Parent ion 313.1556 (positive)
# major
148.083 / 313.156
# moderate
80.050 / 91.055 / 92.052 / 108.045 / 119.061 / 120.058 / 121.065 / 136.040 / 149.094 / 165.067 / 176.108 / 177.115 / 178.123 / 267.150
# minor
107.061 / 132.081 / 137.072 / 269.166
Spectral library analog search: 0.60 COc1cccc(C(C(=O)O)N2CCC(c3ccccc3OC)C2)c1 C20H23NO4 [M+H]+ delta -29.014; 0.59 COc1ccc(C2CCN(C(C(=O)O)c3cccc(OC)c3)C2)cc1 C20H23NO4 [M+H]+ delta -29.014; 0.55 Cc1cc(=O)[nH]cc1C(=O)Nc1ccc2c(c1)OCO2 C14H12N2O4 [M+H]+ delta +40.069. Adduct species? [M+H]+. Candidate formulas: C9H22FN6O3P (+2.6 ppm), C18H20N2O3 (+3.0 ppm), C16H22F2N2S (+3.7 ppm), C15H24ClF3O (+5.0 ppm); 36 CHNOPSFCl formulas within 10 ppm. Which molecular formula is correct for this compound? C18H20N2O3. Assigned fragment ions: 267.150 C17H19N2O+; 176.108 C11H14NO+; 121.065 C8H9O+; 120.058 C8H8O+; 108.045 C6H6NO+. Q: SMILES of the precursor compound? CCOc1ccc2c(c1)CN(C(C(=O)O)c1cccnc1)CC2. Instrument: Bruker timsTOF Pro 2. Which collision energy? stepped 20/40/60 eV. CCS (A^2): 176.4.
